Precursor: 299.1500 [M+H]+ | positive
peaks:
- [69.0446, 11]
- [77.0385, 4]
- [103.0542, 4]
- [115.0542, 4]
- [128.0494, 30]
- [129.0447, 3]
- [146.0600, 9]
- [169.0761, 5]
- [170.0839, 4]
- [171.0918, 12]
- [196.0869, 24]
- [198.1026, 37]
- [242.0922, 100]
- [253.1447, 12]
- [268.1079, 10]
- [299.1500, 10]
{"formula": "C16H18N4O2", "groups": "carboxylic acid; tertiary amine; benzene ring; piperazine; pyrimidine", "smiles": "CN1CCN(c2nc(C(=O)O)cc(-c3ccccc3)n2)CC1", "instrument": "Orbitrap ID-X, MSn scans merged into one pseudo-MS2", "collision_energy": "merged NCE 20/30/40/60"}
